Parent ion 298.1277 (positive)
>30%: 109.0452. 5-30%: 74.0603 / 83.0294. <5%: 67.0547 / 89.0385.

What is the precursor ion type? [M+H]+
Mass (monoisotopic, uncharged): 297.1199
Formulas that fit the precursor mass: C15H20FNO2S (+1.8 ppm), C12H21F2NO3S (-2.0 ppm), C14H19NO6 (-2.7 ppm), C12H18F3NO4 (+5.5 ppm), C15H23NOS2 (-5.7 ppm); 24 CHNOPSFCl formulas within 10 ppm
Which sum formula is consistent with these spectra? C15H20FNO2S
Formula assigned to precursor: C15H21FNO2S+
What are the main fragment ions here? 109.0452 C7H6F+, 74.0603 C3H8NO+
What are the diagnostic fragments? 109.0452 = fluorobenzyl
Structure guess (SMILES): CC(C(=O)NC1CCCC1)S(=O)Cc1ccccc1F
Instrument: Bruker timsTOF Pro 2
CE: 60 eV
Collision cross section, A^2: 164.4
